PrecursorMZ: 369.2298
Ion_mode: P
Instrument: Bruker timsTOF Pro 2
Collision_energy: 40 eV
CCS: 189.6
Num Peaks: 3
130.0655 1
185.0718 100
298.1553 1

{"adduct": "[M+H]+", "neutral_mass": "368.2212", "formula": "C21H28N4O2", "precursor_ion": "C21H29N4O2+", "rdbe": "10", "smiles": "Cc1cn(-c2ccccc2)nc1C(=O)N1CCC(C2CC(N)CCO2)CC1"}
